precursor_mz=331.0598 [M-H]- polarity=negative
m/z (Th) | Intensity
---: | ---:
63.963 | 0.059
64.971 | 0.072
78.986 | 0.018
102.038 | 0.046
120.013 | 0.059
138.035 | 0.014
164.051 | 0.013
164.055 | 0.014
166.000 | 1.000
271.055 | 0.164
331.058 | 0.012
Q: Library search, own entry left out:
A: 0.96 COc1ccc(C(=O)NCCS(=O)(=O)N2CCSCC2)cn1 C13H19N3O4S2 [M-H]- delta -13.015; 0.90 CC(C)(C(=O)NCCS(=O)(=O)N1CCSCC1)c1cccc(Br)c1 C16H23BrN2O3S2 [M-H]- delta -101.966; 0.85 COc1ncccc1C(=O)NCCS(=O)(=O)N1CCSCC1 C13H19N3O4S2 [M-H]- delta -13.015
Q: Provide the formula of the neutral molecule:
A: C13H17FN2O3S2
Q: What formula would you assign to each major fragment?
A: 271.055 C11H12FN2O3S-; 166.000 C4H8NO2S2-; 120.013 C3H6NO2S-; 64.971 HO2S-; 63.963 O2S-
Q: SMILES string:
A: O=C(NCCS(=O)(=O)N1CCSCC1)c1ccc(F)cc1
Q: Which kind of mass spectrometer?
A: Bruker timsTOF Pro 2
Q: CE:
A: 20/40/60 eV combined
Q: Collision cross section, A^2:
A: 170.8
